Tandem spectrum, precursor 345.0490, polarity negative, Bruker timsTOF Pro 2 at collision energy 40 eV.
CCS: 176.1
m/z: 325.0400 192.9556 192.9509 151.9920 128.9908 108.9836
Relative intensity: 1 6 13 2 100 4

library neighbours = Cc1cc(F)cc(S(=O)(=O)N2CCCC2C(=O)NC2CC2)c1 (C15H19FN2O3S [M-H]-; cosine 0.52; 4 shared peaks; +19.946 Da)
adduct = [M-H]-
neutral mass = 346.0554
candidate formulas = C15H14N4O2S2 (+1.3 ppm), C14H16ClFN2O3S (+2.5 ppm), C11H20ClFN2O3S2 (-7.3 ppm), C12H10N8O3S (-9.8 ppm); 125 CHNOPSFCl formulas within 10 ppm
formula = C14H16ClFN2O3S
precursor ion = C14H15ClFN2O3S-
fragments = 128.9908 C6H3ClF-; 108.9836 C6H2Cl-
smiles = CN(C)C(CNS(=O)(=O)c1ccc(Cl)cc1F)c1ccco1
